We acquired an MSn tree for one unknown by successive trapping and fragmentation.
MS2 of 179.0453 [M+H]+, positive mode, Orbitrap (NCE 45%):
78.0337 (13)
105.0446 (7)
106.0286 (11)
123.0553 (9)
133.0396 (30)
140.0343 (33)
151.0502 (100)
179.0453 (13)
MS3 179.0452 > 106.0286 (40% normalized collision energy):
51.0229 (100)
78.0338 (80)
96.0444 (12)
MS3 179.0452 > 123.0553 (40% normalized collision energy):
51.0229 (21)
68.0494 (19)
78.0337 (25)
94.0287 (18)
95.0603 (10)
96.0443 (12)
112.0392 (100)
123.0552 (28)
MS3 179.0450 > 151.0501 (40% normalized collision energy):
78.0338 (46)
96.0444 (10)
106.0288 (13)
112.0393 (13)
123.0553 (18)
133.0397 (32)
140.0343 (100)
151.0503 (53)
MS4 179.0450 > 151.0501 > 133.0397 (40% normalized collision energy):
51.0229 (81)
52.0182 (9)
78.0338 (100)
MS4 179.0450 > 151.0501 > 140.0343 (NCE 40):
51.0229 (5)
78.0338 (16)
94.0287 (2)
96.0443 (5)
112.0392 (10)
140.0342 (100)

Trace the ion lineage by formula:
C8H7N2O3+ -(C2O2)-> C6H7N2O+
C8H7N2O3+ -(CO)-> C7H7N2O2+ -(H2O)-> C7H5N2O+
{"formula": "C8H6N2O3", "smiles": "O=C(O)c1ccc2nc(O)cn2c1"}
